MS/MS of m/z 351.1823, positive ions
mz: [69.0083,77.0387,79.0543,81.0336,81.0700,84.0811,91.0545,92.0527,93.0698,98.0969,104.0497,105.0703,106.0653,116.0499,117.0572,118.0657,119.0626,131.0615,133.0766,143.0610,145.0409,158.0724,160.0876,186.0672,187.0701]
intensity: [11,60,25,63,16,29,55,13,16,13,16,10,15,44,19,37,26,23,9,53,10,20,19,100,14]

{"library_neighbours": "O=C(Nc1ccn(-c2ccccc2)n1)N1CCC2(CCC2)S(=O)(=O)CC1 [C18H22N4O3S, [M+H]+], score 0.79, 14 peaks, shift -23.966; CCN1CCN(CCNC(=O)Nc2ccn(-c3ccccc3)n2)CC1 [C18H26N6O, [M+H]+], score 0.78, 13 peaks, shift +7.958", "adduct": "[M+H]+", "formula": "C20H22N4O2", "fragments": "186.0672 C10H8N3O+; 143.0610 C9H7N2+; 91.0545 C7H7+; 81.0336 C5H5O+; 77.0387 C6H5+", "diagnostic_ions": "84.0811 = tetrahydropyridinium (piperidine type); 77.0387 = phenyl", "rdbe": "12", "smiles": "CC1CCN(C(=O)Nc2ccn(-c3ccccc3)n2)C(c2ccco2)C1", "name": "2-(furan-2-yl)-4-methyl-N-(1-phenyl-1H-pyrazol-3-yl)piperidine-1-carboxamide", "instrument": "Bruker timsTOF Pro 2", "collision_energy": "60 eV", "ccs": "188.0"}
